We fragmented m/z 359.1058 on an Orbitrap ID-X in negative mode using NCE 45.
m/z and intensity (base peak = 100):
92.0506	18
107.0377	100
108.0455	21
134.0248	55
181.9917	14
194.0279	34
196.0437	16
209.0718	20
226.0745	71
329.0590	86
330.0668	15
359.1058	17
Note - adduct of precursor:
[M-H]-
Which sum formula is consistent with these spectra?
C18H20N2O4S
What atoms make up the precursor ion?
C18H19N2O4S-
What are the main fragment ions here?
329.0590 C16H13N2O4S-; 226.0745 C13H10N2O2-; 107.0377 C6H5NO-
Q: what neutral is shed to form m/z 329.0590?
C2H6
Chemical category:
Anilides
Annotated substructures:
amide; aniline nitrogen; sulfonamide; benzene ring
SMILES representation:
CCOc1ccccc1NC(=O)c1ccccc1NS(=O)(=O)C1CC1
